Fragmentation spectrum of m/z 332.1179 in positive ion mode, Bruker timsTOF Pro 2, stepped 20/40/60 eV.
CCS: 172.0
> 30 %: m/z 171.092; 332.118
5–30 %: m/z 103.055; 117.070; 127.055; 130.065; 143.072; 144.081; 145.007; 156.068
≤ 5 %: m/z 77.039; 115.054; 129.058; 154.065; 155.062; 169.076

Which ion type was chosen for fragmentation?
[M+H]+
What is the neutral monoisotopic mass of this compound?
331.1103
Which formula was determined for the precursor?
C15H18N5O2S+
What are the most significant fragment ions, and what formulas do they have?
171.092 C11H11N2+, 156.068 C10H8N2+, 103.055 C8H7+
m/z 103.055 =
C8H7+
Loss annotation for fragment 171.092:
C4H7N3O2S
Class-specific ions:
77.039 = phenyl
Anyone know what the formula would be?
C15H17N5O2S
Determine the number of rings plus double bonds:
10
Which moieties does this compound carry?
sulfonamide; benzene ring; pyrazole
Connectivity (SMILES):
CC(NS(=O)(=O)c1cnn(C)c1)c1cccc(-n2cccn2)c1
